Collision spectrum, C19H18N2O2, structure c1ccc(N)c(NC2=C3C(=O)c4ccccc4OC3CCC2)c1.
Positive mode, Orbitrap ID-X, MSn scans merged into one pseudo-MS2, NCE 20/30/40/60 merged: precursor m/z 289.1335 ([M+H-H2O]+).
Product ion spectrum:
strong (>30%): 289.1337 [C19H17N2O+]
medium (5-30%): 132.0678 [C8H8N2+] 195.0915 [C13H11N2+] 211.0865 [C13H11N2O+] 232.0996 [C16H12N2+] 261.1020 [C17H13N2O+]
weak (<5%): 92.0493 [C6H6N+] 95.0488 [C6H7O+] 119.0600 168.0806 [C12H10N+] 181.0647 [C13H9O+] 181.0761 [C12H9N2+] 182.0838 [C12H10N2+] 204.0809 [C15H10N+] 222.0913 [C15H12NO+] 231.0918 [C16H11N2+] 261.1381 [C18H17N2+]
